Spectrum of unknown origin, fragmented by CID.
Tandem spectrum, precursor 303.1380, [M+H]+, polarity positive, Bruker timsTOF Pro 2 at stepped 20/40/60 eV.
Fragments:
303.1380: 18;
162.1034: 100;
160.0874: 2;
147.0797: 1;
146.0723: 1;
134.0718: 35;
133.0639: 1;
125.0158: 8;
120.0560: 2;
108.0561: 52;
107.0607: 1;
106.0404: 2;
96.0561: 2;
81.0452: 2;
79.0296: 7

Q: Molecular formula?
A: C16H19ClN4
Q: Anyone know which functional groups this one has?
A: secondary amine; aniline nitrogen; benzene ring; piperidine; pyrimidine; aryl chloride
Q: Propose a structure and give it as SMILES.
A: Clc1ccccc1CNC1CCN(c2ncccn2)CC1
